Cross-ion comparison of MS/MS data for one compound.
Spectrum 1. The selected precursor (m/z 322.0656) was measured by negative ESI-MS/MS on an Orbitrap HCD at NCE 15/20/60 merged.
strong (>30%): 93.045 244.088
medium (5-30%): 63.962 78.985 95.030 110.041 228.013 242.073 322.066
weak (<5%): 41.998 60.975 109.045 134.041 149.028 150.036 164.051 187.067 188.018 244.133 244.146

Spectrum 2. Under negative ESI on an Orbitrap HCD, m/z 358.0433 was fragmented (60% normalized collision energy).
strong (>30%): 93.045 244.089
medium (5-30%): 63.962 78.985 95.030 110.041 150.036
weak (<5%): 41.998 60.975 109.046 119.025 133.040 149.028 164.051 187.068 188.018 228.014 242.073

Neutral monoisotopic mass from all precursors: 323.0729 from 322.0656 as [M-H]-, 323.0739 from 358.0433 as [M+Cl]-.
FORMULA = C14H14FN3O3S
FRAGMENTS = from the [M+Cl]- precursor, 244.089 C13H11FN3O-, 150.036 C8H5FNO-, 110.041 C6H5FN-, 93.045 C5H5N2-, 78.985 CH3O2S-
NAME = 2-[3-fluoro(methylsulfonyl)anilino]-N-(3-pyridinyl)acetamide
SMILES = CS(=O)(=O)N(CC(=O)Nc1cccnc1)c1cccc(F)c1
